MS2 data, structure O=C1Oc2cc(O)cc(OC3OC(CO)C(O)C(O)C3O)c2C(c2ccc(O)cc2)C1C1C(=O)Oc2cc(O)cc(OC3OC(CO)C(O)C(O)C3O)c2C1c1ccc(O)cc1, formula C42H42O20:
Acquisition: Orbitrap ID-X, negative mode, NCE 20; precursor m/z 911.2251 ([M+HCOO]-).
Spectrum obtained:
391.1012, 100% | 447.0728, 47% | 541.1165, 43% | 609.1223, 88% | 703.1638, 51%
